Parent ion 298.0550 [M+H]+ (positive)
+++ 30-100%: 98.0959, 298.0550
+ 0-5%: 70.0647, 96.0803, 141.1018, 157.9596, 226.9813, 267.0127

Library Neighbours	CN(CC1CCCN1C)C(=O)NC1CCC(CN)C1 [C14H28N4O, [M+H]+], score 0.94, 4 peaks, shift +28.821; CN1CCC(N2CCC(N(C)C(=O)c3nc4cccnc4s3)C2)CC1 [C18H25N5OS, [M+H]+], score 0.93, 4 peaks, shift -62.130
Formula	C12H16BrN3O
Fragments	98.0959 C6H12N+; 96.0803 C6H10N+
Smiles	C1CC(NC(=O)c2ncccc2Br)CCN1C
Instrument	Orbitrap ID-X
Collision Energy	20% (normalized)
